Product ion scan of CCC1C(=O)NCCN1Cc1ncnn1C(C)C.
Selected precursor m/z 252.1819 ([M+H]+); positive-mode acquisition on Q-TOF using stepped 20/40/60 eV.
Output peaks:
[113.1082, 1000]
[224.1879, 865]
[141.1031, 623]
[84.0819, 186]
[167.1302, 112]
[125.0830, 80]
[96.0816, 59]
[252.1833, 51]
[84.0694, 47]
[112.0883, 46]
[82.0661, 34]
[70.0410, 29]
